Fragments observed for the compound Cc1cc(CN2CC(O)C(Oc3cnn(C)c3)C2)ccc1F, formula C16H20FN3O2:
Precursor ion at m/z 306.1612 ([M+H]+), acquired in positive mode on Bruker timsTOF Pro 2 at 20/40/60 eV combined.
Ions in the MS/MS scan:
> 30 % at m/z 306.162,123.062.
5–30 % at m/z 103.055,77.039.
≤ 5 % at m/z 221.109,97.046.
CCS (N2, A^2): 176.0
